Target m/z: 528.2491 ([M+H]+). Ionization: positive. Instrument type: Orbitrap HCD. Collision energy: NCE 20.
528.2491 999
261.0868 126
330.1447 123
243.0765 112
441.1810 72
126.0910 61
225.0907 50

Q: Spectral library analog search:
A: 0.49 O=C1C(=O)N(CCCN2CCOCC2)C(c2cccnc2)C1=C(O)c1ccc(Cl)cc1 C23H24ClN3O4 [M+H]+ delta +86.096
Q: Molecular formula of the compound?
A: C31H33N3O5
Q: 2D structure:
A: Cc1cc(C(O)=C2C(=O)C(=O)N(CCCN3CCOCC3)C2c2ccncc2)ccc1OCc1ccccc1
